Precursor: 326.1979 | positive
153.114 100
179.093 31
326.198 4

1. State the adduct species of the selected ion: [M+H]+
2. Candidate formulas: C18H23N5O (+1.1 ppm), C14H28FNO6 (+1.7 ppm), C15H24FN5O2 (-2.4 ppm), C10H27N7O3S (+3.1 ppm), C17H28ClN3O (-4.5 ppm); 9 CHNOPSFCl formulas within 5 ppm
3. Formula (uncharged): C18H23N5O
4. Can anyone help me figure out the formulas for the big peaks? 179.093 C8H11N4O+, 153.114 C7H13N4+
5. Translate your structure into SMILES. Cc1cc(NC(=O)NC2Cc3ccccc3C2C)c(N(C)C)nn1
6. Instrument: Orbitrap ID-X
7. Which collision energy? 20% (normalized)
